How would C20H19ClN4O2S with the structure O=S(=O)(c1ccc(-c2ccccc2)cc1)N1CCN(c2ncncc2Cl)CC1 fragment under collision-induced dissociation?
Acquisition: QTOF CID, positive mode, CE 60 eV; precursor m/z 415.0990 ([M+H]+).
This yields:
108.057	5
113.999	26
115.006	8
120.056	5
122.072	59
128.014	7
129.022	12
130.018	19
134.072	17
135.080	15
136.088	32
142.018	100
144.033	39
151.055	6
152.063	35
153.070	36
154.018	13
156.033	47
163.099	18
197.060	11
